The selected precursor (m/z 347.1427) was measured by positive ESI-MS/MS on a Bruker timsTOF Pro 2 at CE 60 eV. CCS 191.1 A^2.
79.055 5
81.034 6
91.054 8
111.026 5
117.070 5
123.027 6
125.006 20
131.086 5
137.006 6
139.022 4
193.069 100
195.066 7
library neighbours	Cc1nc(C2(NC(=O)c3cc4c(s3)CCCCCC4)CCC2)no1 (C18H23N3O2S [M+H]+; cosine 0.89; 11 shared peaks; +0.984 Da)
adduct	[M+H]+
neutral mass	346.1351
formula	C18H22N2O3S
fragments	193.069 C11H13OS+; 137.006 C7H5OS+; 125.006 C6H5OS+; 123.027 C7H7S+; 81.034 C5H5O+
groups	amide, furan, thiophene
smiles	O=C(CNC(=O)c1cc2c(s1)CCCCCC2)NCc1ccco1
